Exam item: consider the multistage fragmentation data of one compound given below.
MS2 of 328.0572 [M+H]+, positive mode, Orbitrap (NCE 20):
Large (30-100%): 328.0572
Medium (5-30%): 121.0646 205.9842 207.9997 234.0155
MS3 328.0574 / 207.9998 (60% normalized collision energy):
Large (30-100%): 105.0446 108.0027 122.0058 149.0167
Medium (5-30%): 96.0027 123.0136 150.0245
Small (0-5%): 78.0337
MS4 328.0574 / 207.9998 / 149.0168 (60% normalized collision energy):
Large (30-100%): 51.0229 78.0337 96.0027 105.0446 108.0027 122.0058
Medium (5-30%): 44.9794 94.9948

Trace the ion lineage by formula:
C16H14N3OS2+, minus C8H8O gives C8H6N3S2+, minus CHNS gives C7H5N2S+
- State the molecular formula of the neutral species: C16H13N3OS2
- Common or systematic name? 3-[(2-phenoxyethyl)sulfanyl]-7-thia-2,4,5-triazatricyclo[6.4.0.0,2,6]dodeca-1(12),3,5,8,10-pentaene
- Annotated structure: c1ccc(OCCSc2nnc3sc4ccccc4n23)cc1
